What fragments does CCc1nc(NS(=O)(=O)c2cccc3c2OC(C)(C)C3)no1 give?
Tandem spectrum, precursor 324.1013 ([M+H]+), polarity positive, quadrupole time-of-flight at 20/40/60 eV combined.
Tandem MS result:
intense (>30%): [211.0431]
moderate (5-30%): [91.0551 117.0707 119.0864 131.0499 146.0733 147.0811 193.0327]
CCS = 168.9
